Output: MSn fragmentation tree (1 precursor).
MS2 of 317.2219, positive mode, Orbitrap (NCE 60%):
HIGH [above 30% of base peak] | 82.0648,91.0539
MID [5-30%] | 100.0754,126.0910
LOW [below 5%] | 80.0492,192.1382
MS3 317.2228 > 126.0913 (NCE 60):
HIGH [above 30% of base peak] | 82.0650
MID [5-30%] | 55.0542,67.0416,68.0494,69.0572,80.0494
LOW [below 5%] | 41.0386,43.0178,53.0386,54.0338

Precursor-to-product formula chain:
C19H29N2O2+ -(C12H17NO)-> C7H12NO+
Adduct	[M+H]+
Formula	C19H28N2O2
Smiles	O=C(CCC1CCNC1)N1CCC(COCc2ccccc2)C1
